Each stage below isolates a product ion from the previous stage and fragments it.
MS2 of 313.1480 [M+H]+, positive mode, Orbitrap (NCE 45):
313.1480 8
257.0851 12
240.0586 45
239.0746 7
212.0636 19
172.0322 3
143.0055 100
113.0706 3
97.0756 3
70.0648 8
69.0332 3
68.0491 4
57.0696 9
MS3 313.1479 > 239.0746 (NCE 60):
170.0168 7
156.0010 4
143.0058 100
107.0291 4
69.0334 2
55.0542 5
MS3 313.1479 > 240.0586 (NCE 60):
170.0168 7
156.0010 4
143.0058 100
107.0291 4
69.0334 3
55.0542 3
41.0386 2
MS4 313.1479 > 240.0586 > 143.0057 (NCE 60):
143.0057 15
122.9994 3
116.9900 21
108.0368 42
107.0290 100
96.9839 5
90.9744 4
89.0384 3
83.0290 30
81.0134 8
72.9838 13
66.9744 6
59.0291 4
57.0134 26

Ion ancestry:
C16H23ClFN2O+ -(C4H10O)-> C12H13ClFN2+
C16H23ClFN2O+ -(C4H11N)-> C12H12ClFNO+ -(C5H7NO)-> C7H5ClF+
Which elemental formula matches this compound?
C16H22ClFN2O
Can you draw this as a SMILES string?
CC(C)(C)NC(=O)C1CCN(Cc2c(F)cccc2Cl)C1
What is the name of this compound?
N-tert-butyl-1-[(2-chloro-6-fluorophenyl)methyl]pyrrolidine-3-carboxamide
